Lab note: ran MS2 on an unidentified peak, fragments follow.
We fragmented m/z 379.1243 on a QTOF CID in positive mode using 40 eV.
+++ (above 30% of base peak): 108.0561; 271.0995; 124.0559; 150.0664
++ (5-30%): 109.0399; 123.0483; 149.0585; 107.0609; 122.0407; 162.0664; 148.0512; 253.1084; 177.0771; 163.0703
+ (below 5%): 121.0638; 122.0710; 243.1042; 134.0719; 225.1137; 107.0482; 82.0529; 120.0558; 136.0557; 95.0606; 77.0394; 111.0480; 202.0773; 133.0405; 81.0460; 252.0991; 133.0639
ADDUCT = [M+H]+
FORMULA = C17H19FN4O3S
NAME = N-(2-fluorophenyl)-N-{[3-(1-methyl-1H-pyrazol-4-yl)-1,2-oxazol-5-yl]methyl}propane-2-sulfonamide
SMILES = CC(C)S(=O)(=O)N(Cc1cc(-c2cnn(C)c2)no1)c1ccccc1F
